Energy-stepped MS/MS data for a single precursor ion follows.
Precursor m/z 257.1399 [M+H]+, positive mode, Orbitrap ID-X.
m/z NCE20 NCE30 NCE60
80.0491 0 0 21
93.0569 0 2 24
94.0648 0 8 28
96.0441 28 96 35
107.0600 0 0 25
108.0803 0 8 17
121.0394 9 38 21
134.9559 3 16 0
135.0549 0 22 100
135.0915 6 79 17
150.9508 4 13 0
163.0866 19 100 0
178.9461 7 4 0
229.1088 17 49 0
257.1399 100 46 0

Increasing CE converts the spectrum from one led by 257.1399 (C14H17N4O+) to one led by 135.0549 (C7H7N2O+).
{"fragments": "229.1088 C12H13N4O+, 163.0866 C9H11N2O+, 135.0915 C8H11N2+, 135.0549 C7H7N2O+, 121.0394 C6H5N2O+, 107.0600 C6H7N2+, 93.0569 C6H7N+, 80.0491 C5H6N+", "formula": "C14H16N4O", "smiles": "Cn1ncc(C2CCC2)c1C(=O)Nc1ccncc1"}
